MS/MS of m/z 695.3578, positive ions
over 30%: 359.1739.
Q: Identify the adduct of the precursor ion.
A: [2M+Na]+
Q: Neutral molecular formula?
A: C21H24N2O2
Q: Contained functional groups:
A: amide; benzene ring; pyridine
Q: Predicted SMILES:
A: C1(C(=O)N(CC2CCCCC2)c2ccccn2)Cc2ccccc2O1
Q: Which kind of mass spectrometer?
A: Bruker timsTOF Pro 2
Q: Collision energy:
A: 20 eV
Q: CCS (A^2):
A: 270.1
